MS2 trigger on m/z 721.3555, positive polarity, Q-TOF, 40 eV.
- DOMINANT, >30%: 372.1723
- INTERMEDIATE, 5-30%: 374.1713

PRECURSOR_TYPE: [2M+Na]+. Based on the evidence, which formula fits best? C18H27N3O2S. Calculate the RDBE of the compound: 7.
